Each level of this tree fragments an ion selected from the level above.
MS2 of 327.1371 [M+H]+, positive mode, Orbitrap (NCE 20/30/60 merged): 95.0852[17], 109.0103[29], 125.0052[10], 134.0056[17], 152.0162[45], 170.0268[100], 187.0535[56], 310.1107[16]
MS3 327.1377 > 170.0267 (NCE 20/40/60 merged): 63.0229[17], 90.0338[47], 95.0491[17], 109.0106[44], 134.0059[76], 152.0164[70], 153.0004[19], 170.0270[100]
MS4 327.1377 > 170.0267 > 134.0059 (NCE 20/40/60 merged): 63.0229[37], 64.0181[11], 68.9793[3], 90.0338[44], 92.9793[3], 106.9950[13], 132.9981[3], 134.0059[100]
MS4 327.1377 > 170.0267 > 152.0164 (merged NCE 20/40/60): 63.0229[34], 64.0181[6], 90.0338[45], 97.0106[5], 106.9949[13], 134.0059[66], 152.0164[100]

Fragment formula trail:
C15H23N2O4S+ -(C8H15NO2)-> C7H8NO2S+ -(H4O2)-> C7H4NS+
C15H23N2O4S+ -(C8H15NO2)-> C7H8NO2S+ -(H2O)-> C7H6NOS+
{"formula": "C15H22N2O4S", "smiles": "NS(=O)(=O)c1ccccc1CNC(=O)C(O)C1CCCCC1"}
